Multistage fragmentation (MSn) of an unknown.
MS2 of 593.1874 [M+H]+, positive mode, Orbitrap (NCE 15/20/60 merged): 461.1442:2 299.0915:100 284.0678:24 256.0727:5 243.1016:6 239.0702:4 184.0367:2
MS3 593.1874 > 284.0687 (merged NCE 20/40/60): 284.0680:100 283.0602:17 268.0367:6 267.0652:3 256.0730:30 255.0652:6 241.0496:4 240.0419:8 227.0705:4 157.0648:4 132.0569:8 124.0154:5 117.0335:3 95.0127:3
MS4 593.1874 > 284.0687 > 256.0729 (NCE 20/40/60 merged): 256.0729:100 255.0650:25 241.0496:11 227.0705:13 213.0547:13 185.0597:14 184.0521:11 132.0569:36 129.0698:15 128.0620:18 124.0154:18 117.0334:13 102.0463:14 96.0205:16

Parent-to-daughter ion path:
C28H33O14+ -(C12H21O9)-> C16H12O5+ -(CO)-> C15H12O4+
What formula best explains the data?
C28H32O14
Structural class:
Isoflavonoid O-glycosides
Structure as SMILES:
COc1ccc(-c2coc3cc(OC4OC(COC5OCC(O)(CO)C5O)C(O)C(O)C4O)c(OC)cc3c2=O)cc1
Organisms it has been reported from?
Glycosmis pentaphylla
